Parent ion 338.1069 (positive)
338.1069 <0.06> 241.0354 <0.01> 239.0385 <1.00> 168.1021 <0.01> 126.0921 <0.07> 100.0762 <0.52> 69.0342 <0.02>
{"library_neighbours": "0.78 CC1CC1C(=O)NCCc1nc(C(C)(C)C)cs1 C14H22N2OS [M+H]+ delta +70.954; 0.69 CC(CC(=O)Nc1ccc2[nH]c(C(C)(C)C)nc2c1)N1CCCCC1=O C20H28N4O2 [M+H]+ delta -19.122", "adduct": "[M+H]+", "formula": "C16H17ClFN3O2", "smiles": "CC(Cc1nc(-c2ccc(F)cc2Cl)no1)N1CCCCC1=O", "instrument": "Bruker timsTOF Pro 2", "collision_energy": "20 eV", "ccs": "174.2"}
